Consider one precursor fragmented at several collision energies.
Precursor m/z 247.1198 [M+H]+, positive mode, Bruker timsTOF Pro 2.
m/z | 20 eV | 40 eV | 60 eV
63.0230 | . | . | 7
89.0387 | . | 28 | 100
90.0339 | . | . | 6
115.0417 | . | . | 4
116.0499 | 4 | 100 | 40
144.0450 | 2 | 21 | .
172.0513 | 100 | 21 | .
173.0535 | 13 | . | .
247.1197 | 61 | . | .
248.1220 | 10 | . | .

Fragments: 172.0513 C9H6N3O+
Formula: C12H14N4O2
Name: N-(3-hydroxypropyl)-5-(pyridin-4-yl)-1H-pyrazole-3-carboxamide
Smiles: O=C(NCCCO)c1cc(-c2ccncc2)[nH]n1
